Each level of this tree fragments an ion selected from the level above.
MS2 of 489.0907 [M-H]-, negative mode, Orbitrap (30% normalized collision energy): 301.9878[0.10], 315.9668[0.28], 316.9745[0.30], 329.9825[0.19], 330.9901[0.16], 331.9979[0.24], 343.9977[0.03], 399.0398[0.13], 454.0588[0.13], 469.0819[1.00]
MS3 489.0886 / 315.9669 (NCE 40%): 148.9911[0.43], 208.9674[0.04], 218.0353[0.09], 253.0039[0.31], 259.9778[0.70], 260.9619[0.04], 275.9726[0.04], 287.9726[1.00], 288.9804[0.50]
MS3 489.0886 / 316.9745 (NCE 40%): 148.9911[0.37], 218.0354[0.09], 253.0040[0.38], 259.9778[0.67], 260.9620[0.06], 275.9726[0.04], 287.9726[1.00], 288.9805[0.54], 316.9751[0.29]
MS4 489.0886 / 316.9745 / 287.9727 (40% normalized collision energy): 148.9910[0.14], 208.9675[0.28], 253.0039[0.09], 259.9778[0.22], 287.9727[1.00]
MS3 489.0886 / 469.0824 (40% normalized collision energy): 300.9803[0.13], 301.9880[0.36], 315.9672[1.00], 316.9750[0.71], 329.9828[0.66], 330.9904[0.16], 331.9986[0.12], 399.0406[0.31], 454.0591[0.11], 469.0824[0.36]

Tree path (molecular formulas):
C23H20Cl2FN4O3-, minus C9H16FNO gives C14H4Cl2N3O2-
C23H20Cl2FN4O3-, minus C9H15FNO gives C14H5Cl2N3O2-, minus CHO gives C13H4Cl2N3O-
C23H20Cl2FN4O3-, minus FH gives C23H19Cl2N4O3-
Formula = C23H21Cl2FN4O3
Class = Benzodiazines
Name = Poziotinib
Smiles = C=CC(=O)N1CCC(Oc2cc3c(Nc4ccc(Cl)c(Cl)c4F)ncnc3cc2OC)CC1
